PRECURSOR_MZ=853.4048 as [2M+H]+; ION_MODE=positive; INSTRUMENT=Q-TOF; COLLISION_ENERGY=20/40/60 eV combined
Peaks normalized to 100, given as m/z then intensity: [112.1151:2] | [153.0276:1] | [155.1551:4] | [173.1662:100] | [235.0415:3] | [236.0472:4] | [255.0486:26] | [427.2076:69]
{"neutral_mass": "426.1991", "formula": "C19H25F3N6O2", "rdbe": "9", "smiles": "CC1CN(CC(C)(C)O)CCN1C(=O)Nc1ccn(-c2ncccc2C(F)(F)F)n1"}
